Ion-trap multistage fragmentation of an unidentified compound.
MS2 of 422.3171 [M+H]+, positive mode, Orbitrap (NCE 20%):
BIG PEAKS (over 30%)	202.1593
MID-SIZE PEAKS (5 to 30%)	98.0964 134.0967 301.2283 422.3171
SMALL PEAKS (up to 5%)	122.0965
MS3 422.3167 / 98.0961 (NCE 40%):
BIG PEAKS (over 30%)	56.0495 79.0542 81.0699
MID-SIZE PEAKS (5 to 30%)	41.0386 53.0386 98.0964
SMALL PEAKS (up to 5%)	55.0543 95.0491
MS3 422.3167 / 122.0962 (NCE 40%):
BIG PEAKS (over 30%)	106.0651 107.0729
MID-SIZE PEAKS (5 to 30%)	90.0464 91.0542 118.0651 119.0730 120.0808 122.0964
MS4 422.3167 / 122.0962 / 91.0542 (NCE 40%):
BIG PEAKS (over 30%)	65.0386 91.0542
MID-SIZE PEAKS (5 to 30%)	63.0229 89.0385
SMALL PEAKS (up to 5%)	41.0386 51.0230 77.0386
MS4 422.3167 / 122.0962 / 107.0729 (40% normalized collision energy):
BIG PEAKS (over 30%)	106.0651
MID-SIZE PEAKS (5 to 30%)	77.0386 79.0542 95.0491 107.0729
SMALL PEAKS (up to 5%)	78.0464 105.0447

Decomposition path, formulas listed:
C27H40N3O+, minus C21H28N2O gives C6H12N+
C27H40N3O+, minus C19H28N2O gives C8H12N+, minus CH5N gives C7H7+
C27H40N3O+, minus C19H28N2O gives C8H12N+, minus CH3 gives C7H9N+
{"formula": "C27H39N3O", "class": "N-phenylureas", "smiles": "c1(NC(=O)NCC2(c3ccc(N(C)C)cc3)CCCC2)c(C(C)C)cccc1C(C)C", "name": "Nevanimibe"}
